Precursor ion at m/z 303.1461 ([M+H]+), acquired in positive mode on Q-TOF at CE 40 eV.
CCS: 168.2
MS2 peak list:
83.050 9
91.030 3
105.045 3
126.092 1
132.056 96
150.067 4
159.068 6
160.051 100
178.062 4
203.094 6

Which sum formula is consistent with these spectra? C15H18N4O3
What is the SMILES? Cn1cnc2c(C(=O)N3CCOC4(CCOC4)C3)ccnc21
